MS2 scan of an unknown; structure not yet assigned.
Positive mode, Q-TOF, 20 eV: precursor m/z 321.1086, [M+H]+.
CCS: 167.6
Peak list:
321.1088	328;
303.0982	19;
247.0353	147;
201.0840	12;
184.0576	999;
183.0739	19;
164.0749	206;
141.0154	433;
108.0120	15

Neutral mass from [M+H]+: 321.1086 - 1.0073 = 320.1013 Da.
For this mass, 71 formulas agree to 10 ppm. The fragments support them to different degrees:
C14H22FO3PS +0.6 ppm, 100%
C11H12F4N6O +1.4 ppm, 100%
C13H18F2N2O3S +2.2 ppm, 100%
No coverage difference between C13H18F2N2O3S and C11H12F4N6O was observed; formula = C13H18F2N2O3S (+2.2 ppm, RDBE 5).
Observed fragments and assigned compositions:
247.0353 C9H9F2N2O2S+, loss of C4H10O
184.0576 C9H8F2NO+, loss of C4H11NO2S
164.0749 C6H14NO2S+, loss of C7H5F2NO
141.0154 C7H3F2O+, loss of C6H16N2O2S
This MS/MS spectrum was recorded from CCCCS(=O)(=O)NCCNC(=O)c1c(F)cccc1F, which has the formula C13H18F2N2O3S.
